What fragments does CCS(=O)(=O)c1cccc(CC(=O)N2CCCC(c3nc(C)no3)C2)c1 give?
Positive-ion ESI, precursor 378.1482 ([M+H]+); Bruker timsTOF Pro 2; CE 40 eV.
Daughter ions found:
strong (>30%): 139.0872 168.1140 183.0480
medium (5-30%): 84.0816 112.0766 151.0877 155.0168
weak (<5%): 82.0659 125.0716 378.1497
CCS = 178.5
